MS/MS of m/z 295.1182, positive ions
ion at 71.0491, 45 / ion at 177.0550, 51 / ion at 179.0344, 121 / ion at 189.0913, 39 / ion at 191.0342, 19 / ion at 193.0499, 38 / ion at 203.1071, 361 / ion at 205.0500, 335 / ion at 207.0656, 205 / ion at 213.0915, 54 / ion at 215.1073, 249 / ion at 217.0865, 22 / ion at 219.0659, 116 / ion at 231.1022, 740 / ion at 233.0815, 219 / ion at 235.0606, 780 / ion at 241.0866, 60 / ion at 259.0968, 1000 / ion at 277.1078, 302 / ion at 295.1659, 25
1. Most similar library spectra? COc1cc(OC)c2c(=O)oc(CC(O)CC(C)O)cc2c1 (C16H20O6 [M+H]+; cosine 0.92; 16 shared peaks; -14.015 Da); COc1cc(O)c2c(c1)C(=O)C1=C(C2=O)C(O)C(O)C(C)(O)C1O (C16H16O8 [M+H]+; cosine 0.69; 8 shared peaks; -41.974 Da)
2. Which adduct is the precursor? [M+H]+
3. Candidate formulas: C8H18N6O4S (-0.3 ppm), C13H18ClF3N2 (-0.5 ppm), C15H18O6 (+2.0 ppm), C16H14N4O2 (-2.6 ppm); 18 CHNOPSFCl formulas within 5 ppm
4. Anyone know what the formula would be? C15H18O6
5. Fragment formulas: 259.0968 C15H15O4+, 235.0606 C12H11O5+, 231.1022 C14H15O3+
6. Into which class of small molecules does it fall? Phenylpropanoids and polyketides > Isocoumarins and derivatives
7. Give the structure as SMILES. COc1cc(O)c2c(=O)oc(CC(O)CC(C)O)cc2c1
8. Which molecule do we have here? 3-(2,4-dihydroxypentyl)-8-hydroxy-6-methoxyisochromen-1-one
9. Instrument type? Orbitrap ID-X
10. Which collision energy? NCE 20
